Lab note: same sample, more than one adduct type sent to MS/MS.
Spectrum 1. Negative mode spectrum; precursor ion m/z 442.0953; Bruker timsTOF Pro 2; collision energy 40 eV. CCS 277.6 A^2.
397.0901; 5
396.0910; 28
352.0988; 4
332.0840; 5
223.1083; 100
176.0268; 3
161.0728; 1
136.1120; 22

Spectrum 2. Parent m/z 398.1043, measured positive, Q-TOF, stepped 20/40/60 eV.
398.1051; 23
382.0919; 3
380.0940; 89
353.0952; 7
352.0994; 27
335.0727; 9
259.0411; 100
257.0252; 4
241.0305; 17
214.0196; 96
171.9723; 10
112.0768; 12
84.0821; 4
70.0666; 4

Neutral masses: 397.0971 from 442.0953 as [M+HCOO]-; 397.0970 from 398.1043 as [M+H]+.
Formula	C18H21Cl2N3O3
Fragments	from the [M+HCOO]- precursor, 396.0910 C18H20Cl2N3O3-; 352.0988 C17H20Cl2N3O-; 223.1083 C11H15N2O3-; 176.0268 C10H7ClN-; 136.1120 C9H14N-
Name	N-[1-(2,4-dichlorophenyl)-2-oxopiperidin-3-yl]-7-oxoazepane-2-carboxamide
Smiles	O=C1CCCCC(C(=O)NC2CCCN(c3ccc(Cl)cc3Cl)C2=O)N1
